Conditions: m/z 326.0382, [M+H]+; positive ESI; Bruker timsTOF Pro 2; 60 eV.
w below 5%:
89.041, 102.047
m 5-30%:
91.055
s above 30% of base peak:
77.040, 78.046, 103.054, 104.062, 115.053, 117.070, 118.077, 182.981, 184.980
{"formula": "C14H16BrNO3", "smiles": "Cc1cc(CCC(=O)NC2(C(=O)O)CC2)ccc1Br"}
